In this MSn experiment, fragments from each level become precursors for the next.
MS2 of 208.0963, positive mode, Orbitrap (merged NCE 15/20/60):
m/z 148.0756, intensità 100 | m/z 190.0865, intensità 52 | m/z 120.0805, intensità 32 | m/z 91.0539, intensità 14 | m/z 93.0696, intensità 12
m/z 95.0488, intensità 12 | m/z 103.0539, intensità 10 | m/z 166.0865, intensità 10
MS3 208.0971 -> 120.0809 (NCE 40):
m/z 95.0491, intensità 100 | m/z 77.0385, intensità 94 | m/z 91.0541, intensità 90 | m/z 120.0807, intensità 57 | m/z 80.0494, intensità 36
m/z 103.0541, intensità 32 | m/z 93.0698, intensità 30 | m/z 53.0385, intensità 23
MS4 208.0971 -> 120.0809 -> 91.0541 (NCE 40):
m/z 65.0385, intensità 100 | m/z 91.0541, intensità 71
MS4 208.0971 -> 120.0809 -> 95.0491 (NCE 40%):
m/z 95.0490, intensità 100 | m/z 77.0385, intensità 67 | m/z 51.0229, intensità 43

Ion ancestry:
C11H14NO3+ -(C3H4O3)-> C8H10N+ -(CH3N)-> C7H7+
1. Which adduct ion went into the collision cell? [M+H]+
2. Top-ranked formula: C11H13NO3
3. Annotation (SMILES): CC(=O)Nc1c(C)cc(C)cc1C(=O)O
